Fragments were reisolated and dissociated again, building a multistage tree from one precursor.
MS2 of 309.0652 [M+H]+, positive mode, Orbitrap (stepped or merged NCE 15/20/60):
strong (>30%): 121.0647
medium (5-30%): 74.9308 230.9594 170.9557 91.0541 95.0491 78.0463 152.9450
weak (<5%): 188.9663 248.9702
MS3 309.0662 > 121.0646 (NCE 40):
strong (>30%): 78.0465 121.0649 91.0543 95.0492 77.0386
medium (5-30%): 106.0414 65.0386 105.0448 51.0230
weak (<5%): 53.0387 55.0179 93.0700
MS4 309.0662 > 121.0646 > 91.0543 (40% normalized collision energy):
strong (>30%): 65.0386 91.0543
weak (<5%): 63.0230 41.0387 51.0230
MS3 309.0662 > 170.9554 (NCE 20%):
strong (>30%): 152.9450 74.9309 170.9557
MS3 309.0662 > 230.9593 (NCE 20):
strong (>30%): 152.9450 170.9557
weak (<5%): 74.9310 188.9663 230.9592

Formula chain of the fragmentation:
C12H13N4O4S+ -(C4H4N4O3S)-> C8H9O+ -(CH2O)-> C7H7+
Formula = C12H12N4O4S
Smiles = COc1ccc(CNC(=O)Nc2ncc([N+](=O)[O-])s2)cc1
Name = AR-A014418
